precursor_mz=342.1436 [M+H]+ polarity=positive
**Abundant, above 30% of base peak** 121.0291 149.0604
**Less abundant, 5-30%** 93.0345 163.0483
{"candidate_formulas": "C14H23F3NO3P (-1.3 ppm), C7H20F4N7O2P (+3.2 ppm), C16H18F3N3O2 (+3.6 ppm), C9H21FN7O4P (-3.9 ppm), C10H21ClFN7O3 (-4.5 ppm); 54 CHNOPSFCl formulas within 10 ppm", "formula": "C16H18F3N3O2", "precursor_ion": "C16H19F3N3O2+", "smiles": "CCOc1ccc(C(=O)N(C)Cc2nccn2CC(F)(F)F)cc1", "name": "4-ethoxy-N-methyl-N-{[1-(2,2,2-trifluoroethyl)-1H-imidazol-2-yl]methyl}benzamide", "instrument": "Bruker timsTOF Pro 2", "collision_energy": "40 eV", "ccs": "179.4"}
